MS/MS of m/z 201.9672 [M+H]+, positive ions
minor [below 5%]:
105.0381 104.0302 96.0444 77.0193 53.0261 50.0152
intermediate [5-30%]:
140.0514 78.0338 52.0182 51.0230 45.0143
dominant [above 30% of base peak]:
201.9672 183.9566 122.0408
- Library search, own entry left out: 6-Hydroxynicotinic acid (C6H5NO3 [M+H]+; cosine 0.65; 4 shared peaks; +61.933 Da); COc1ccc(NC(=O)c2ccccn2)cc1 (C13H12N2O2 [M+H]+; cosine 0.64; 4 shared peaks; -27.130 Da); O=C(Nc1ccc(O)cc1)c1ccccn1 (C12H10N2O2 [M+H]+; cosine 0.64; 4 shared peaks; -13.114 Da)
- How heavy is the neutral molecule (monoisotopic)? 200.9597
- what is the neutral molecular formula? C5H5BBrNO2
- Parent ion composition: C5H6BBrNO2+
- Annotated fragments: 183.9566 C5H4BBrNO+, 122.0408 C5H5BNO2+, 105.0381 C5H4BNO+, 104.0302 C5H3BNO+, 78.0338 C5H4N+, 45.0143 BH2O2+
- Total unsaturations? 4
- Class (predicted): Halopyridines
- Substructure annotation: pyridine, aryl bromide
- What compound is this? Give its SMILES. OB(O)c1ccc(Br)nc1
- MS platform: Orbitrap ID-X, MSn scans merged into one pseudo-MS2
- Energy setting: NCE 20/40/45/60 merged
